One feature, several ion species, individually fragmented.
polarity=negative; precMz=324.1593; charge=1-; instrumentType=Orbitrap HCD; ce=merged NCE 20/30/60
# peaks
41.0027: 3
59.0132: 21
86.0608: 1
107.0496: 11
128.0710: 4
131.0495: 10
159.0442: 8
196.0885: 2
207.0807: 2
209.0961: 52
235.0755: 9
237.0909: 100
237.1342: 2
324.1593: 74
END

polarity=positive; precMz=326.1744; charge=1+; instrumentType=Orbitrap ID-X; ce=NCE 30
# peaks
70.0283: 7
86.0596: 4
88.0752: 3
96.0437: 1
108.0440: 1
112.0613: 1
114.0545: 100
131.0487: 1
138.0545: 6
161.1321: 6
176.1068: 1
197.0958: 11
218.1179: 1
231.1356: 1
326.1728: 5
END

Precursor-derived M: 325.1666 from 324.1593 as [M-H]-, 325.1671 from 326.1744 as [M+H]+.
Q: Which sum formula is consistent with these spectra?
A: C20H23NO3
Q: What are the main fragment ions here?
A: from the [M+H]+ precursor, 197.0958 C14H13O+; 138.0545 C7H8NO2+; 114.0545 C5H8NO2+; 86.0596 C4H8NO+; 70.0283 C3H4NO+
Q: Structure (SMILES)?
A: Cc1ccc(C(CC(=O)N2CCOCC2)c2ccccc2)c(O)c1
